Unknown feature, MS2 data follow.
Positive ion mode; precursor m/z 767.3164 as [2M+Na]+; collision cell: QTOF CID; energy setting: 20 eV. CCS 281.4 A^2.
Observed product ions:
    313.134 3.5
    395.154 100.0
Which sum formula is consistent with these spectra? C19H24N4O2S. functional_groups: amide, imide, urea, thioether, benzene ring, imidazole. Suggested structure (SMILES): C(Sc1nc2c(n1-c1ccccc1)CCCC2)(C(=O)NC(N)=O)C(C)C.
